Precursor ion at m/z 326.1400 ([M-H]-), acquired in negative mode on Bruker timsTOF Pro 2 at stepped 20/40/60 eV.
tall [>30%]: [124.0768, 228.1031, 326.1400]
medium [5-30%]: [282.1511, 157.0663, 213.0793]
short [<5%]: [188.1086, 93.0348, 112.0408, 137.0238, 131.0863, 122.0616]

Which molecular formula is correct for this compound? C19H21NO4. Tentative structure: Cc1oc(CN(C)C(=O)Cc2ccc3c(c2)CCC3)cc1C(=O)O.
